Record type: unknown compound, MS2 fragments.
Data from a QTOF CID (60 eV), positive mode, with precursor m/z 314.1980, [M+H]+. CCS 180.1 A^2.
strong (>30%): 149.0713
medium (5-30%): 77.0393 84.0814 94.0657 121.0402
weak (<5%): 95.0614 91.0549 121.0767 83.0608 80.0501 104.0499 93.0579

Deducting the [M+H]+ adduct from the precursor gives 314.1980 - 1.0073 = 313.1907 Da.
Tolerance 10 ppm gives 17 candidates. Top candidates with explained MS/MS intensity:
C9H25ClFN9 +0.6 ppm, 81%
C17H23N5O +1.5 ppm, 100%
C14H24FN5O2 -2.2 ppm, 100%
C15H28N3O2P -3.8 ppm, 100%
C14H27N5OS -9.3 ppm, 100%
Result: C17H23N5O (+1.5 ppm, RDBE 9). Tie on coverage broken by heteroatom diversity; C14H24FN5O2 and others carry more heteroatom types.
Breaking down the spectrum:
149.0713 C8H9N2O+, loss of C9H15N3
121.0402 C6H5N2O+, loss of C11H19N3
95.0614 C5H7N2+, loss of C12H17N3O
94.0657 C6H8N+, loss of C11H16N4O
84.0814 C5H10N+, loss of C12H14N4O; tetrahydropyridinium (piperidine type)
Fragmentation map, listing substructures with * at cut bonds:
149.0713 *C(=O)c1[nH]nc2c1CCCC2
95.0614 *C(*)c1ccnn1C
84.0814 *C1CCCCN1*
Note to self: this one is C1CCCC(c2ccnn2C)N1C(=O)c1[nH]nc2c1CCCC2, C17H23N5O.
